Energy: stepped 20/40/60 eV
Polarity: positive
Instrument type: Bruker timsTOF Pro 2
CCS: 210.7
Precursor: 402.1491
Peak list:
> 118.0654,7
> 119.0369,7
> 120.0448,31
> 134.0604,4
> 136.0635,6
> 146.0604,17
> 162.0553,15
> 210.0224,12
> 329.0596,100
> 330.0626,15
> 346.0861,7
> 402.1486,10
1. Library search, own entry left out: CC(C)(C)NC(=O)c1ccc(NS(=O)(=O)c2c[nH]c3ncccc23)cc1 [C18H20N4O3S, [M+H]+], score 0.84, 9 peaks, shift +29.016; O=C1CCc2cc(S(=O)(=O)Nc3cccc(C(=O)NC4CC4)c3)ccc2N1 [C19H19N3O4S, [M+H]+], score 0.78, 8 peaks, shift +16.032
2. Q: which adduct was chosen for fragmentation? [M+H]+
3. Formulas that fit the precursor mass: C21H19N7S (-1.1 ppm), C20H23N3O4S (+2.2 ppm), C11H22F3N9S2 (+6.6 ppm), C24H15N7 (+7.3 ppm), C10H24F4N5O5P (-8.2 ppm); 135 CHNOPSFCl formulas within 10 ppm
4. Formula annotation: C20H23N3O4S
5. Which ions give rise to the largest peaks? 346.0861 C16H16N3O4S+, 329.0596 C16H13N2O4S+, 210.0224 C9H8NO3S+, 146.0604 C9H8NO+, 136.0635 C7H8N2O+, 120.0448 C7H6NO+, 119.0369 C7H5NO+, 118.0654 C8H8N+
6. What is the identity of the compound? N-tert-butyl-4-(2-oxo-1,2,3,4-tetrahydroquinoline-6-sulfonamido)benzamide
7. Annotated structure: CC(C)(C)NC(=O)c1ccc(NS(=O)(=O)c2ccc3c(c2)CCC(=O)N3)cc1
